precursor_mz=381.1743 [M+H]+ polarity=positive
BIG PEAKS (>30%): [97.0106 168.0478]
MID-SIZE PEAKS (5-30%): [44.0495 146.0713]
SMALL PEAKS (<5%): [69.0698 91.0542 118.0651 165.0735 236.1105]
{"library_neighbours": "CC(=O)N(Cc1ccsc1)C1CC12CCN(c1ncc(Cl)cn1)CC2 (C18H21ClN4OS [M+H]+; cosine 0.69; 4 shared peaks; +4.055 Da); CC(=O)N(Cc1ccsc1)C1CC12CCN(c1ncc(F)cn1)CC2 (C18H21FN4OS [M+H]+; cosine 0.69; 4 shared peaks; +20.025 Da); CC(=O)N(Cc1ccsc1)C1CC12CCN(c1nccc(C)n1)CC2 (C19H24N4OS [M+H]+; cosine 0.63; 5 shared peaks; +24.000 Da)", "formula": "C21H24N4OS", "fragments": "168.0478 C8H10NOS+; 146.0713 C8H8N3+; 97.0106 C5H5S+", "smiles": "n1ccc(-c2ccn(CCN(C(=O)Cc3cccs3)C3CCCC3)n2)cc1", "instrument": "Orbitrap ID-X", "collision_energy": "NCE 60"}
